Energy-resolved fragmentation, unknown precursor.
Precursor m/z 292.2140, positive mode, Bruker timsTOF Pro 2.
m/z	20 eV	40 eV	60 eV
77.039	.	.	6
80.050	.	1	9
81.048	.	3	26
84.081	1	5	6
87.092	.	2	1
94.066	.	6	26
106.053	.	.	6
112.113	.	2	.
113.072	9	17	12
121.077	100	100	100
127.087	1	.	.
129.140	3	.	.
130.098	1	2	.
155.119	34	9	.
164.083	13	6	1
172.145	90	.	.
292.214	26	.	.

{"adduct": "[M+H]+", "fragments": "172.145 C8H18N3O+; 164.083 C8H10N3O+; 155.119 C8H15N2O+; 121.077 C7H9N2+; 113.072 C5H9N2O+; 94.066 C6H8N+", "formula": "C15H25N5O", "smiles": "CC1CN(C(=O)NC2CCCn3nccc32)CC1N(C)C"}
